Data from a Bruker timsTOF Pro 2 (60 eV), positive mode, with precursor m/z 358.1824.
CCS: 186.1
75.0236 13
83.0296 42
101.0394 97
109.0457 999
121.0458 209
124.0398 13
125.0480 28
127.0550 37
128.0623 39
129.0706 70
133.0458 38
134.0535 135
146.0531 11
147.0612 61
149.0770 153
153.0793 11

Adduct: [M+H]+
Formula: C21H24FNO3
Groups: amide, benzene ring, aryl fluoride
Smiles: CCOc1ccc(OCC)c(NC(=O)C2(c3cccc(F)c3)CCC2)c1
